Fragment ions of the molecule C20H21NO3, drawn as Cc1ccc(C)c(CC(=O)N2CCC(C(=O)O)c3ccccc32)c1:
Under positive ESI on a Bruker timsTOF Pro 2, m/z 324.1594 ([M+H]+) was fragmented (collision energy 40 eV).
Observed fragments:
{"data": [[132.082,45],[119.087,100],[117.071,3],[91.055,6]]}
CCS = 175.2
